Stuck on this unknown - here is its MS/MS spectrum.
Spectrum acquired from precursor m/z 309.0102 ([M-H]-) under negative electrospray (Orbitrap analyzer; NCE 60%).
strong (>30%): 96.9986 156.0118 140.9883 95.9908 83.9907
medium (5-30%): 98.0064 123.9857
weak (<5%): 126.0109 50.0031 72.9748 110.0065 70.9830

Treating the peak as [M-H]- leaves a neutral of 309.0102 + 1.0073 = 310.0175 Da.
Accurate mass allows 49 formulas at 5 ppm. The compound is C13H11ClN2O3S (-1.3 ppm, 9 rings plus double bonds).
Explained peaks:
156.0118 C6H6NO2S-, loss of C7H4ClNO
126.0109 C6H5ClN-, loss of C7H5NO3S
123.9857 C5H2NOS-, loss of C8H8ClNO2
98.0064 C4H4NS-, loss of C9H6ClNO3
96.9986 C4H3NS-, loss of C9H7ClNO3
95.9908 C4H2NS-, loss of C9H8ClNO3
Output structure COC(=O)c1sccc1NC(=O)Nc1ccc(Cl)cc1, formula C13H11ClN2O3S.
